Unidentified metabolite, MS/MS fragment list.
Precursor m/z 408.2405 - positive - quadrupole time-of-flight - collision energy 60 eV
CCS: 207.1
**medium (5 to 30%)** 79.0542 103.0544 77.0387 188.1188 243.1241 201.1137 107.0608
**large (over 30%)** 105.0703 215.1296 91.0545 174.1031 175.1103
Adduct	[M+H]+
Formula	C23H29N5O2
Smiles	Cc1cc(C)nc(-n2nc(C)c(CC(=O)N(C)C(CCO)c3ccccc3)c2C)n1
